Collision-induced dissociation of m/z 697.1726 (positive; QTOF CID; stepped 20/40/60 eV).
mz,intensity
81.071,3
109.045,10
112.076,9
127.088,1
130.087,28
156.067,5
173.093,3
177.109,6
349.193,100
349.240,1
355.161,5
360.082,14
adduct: [2M+Na]+
neutral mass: 337.0919
formula: C15H19N3O2S2
groups: aniline nitrogen; sulfonamide; benzene ring; thiazole
smiles: Cc1csc(CNS(=O)(=O)c2ccc3c(c2)N(C)CCC3)n1
